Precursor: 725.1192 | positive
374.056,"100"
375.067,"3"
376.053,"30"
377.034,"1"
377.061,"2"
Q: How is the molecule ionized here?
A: [2M+Na]+
Q: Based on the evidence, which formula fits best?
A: C20H14ClNO3
Q: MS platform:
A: Bruker timsTOF Pro 2
Q: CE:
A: 40 eV
Q: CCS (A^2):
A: 254.6
